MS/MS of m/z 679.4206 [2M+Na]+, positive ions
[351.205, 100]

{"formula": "C20H28N2O2", "precursor_ion": "C40H56N4NaO4+", "instrument": "Bruker timsTOF Pro 2", "collision_energy": "40 eV", "ccs": "261.0"}
